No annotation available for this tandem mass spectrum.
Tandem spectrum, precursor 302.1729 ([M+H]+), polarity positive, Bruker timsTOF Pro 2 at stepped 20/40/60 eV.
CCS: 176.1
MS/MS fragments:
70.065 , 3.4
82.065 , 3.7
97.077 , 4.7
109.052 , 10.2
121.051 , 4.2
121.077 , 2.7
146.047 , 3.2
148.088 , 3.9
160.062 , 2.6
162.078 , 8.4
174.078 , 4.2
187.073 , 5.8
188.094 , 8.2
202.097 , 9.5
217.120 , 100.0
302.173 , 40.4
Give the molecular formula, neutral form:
C14H19N7O
Structural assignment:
O=C(CN1CCN(c2cncc3ncnn23)CC1)NC1CC1
Name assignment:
N-cyclopropyl-2-(4-{[1,2,4]triazolo[1,5-a]pyrazin-5-yl}piperazin-1-yl)acetamide
